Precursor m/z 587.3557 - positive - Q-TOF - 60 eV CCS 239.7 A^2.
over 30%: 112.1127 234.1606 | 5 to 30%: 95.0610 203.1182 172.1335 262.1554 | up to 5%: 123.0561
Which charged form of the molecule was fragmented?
[2M+H]+
Assigned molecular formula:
C15H23N3O3
Equivalents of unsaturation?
6
Canonical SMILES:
COC(=O)C1(N(C)C(=O)Cc2cc(C)[nH]n2)CCCCC1
